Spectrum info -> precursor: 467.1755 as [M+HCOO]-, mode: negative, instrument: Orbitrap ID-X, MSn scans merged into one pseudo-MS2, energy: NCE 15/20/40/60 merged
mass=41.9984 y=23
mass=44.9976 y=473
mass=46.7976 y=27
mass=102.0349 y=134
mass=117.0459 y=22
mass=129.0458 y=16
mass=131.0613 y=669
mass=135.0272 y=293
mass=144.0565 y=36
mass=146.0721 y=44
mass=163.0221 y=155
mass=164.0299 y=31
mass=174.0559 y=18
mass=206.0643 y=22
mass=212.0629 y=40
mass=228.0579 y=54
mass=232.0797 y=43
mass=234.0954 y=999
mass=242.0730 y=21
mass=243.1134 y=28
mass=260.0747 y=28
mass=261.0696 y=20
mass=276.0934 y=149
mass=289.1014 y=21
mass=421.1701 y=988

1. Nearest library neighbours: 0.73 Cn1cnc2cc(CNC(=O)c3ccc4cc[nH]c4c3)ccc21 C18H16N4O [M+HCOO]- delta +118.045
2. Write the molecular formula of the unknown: C23H26N4O2S
3. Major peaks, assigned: 421.1701 C23H25N4O2S-, 234.0954 C13H16NOS-, 163.0221 C9H7OS-, 135.0272 C8H7S-, 131.0613 C8H7N2-
4. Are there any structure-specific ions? 41.9984 = cyanate
5. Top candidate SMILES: C1Cc2sc(C(=O)N3CCCC3)cc2CC1C(=O)NCc1nc2ccccc2n1C
